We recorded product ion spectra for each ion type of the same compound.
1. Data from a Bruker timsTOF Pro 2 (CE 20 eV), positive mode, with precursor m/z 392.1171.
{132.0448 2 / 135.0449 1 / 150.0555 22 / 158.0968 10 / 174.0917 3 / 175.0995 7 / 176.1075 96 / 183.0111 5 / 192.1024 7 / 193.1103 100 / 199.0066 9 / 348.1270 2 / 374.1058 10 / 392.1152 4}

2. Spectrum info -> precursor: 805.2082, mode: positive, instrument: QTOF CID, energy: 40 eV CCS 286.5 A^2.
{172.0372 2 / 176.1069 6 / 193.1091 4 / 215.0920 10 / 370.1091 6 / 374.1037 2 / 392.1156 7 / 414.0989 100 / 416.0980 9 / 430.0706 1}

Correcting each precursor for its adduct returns 391.1098 from 392.1171 as [M+H]+, 391.1095 from 805.2082 as [2M+Na]+.
FORMULA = C19H21NO6S
FRAGMENTS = from the [M+H]+ precursor, 374.1058 C19H20NO5S+; 193.1103 C11H15NO2+; 176.1075 C11H14NO+; 158.0968 C11H12N+; 150.0555 C8H8NO2+
SMILES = C1COc2cc(S(=O)(=O)N(CCCC)c3ccccc3C(=O)O)ccc2O1
